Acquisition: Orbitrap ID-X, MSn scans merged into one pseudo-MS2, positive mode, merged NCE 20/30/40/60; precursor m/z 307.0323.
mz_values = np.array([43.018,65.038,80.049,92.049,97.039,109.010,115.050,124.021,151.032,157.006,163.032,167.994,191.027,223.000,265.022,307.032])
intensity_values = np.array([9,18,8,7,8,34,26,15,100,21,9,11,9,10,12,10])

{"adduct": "[M+H]+", "formula": "C12H10N4O2S2", "precursor_ion": "C12H11N4O2S2+", "fragments": "265.022 C10H9N4OS2+; 157.006 C5H5N2O2S+; 151.032 C7H7N2S+", "smiles": "Cc1nnc(SCC(=O)Nc2nc3ccccc3s2)o1"}
